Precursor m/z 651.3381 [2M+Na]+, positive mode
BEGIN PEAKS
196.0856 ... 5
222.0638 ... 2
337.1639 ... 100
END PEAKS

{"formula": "C17H22N4O2", "smiles": "C(NC(=O)Nc1cc(C)n(-c2ccccc2)n1)C1(OC)CCC1", "instrument": "Bruker timsTOF Pro 2", "collision_energy": "20/40/60 eV combined", "ccs": "260.4"}
